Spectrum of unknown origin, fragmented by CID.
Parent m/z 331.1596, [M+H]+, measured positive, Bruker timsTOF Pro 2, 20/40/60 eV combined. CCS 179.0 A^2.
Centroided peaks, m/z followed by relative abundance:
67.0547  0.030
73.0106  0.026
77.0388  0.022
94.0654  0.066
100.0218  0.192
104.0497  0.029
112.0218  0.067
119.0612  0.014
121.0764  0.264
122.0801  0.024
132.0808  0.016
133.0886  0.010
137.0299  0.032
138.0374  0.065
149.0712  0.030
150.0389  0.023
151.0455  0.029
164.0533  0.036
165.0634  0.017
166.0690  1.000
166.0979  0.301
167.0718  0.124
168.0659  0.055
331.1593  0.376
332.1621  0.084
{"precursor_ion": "C17H23N4OS+", "formula": "C17H22N4OS", "rdbe": "9", "groups": "amide, imidazole, thiazole", "name": "N-[1-(4-methyl-1,3-thiazol-2-yl)cyclopentyl]-4,5,6,7-tetrahydro-1H-1,3-benzodiazole-5-carboxamide", "smiles": "Cc1csc(C2(NC(=O)C3CCc4[nH]cnc4C3)CCCC2)n1"}
